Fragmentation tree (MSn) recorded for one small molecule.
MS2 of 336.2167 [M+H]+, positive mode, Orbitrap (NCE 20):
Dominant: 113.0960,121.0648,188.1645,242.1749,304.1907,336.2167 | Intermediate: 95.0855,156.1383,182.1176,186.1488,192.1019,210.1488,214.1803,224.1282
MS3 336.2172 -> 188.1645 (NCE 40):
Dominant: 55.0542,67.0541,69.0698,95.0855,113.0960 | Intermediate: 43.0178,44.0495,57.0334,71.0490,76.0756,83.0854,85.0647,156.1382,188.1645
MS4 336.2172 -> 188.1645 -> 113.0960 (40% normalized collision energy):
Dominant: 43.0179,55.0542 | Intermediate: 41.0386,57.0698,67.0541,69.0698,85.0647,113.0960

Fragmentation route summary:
C19H30NO4+ -(C9H8O2)-> C10H22NO2+ -(C3H9NO)-> C7H13O+
{"formula": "C19H29NO4", "smiles": "CC1(CN(CCOC)C(=O)C(C)Oc2ccccc2)CCOCC1", "name": "N-(2-methoxyethyl)-N-[(4-methyloxan-4-yl)methyl]-2-phenoxypropanamide"}
